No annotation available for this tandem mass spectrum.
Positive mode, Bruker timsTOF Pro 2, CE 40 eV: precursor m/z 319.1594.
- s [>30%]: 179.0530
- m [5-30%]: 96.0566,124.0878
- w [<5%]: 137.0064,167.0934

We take [M+H]+, so the intact neutral weighs 319.1594 - 1.0073 = 318.1521 Da.
Mass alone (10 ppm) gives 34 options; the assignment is C16H22N4OS, error +2.2 ppm, RDBE 8.
Key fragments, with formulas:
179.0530 C10H11OS+, loss of C6H12N4
167.0934 C7H11N4O+, loss of C9H12S
124.0878 C6H10N3+, loss of C10H13NOS
96.0566 C4H6N3+, loss of C12H17NOS
Answer: C16H22N4OS, CCn1cnnc1CCNC(=O)c1cc2c(s1)CCC(C)C2
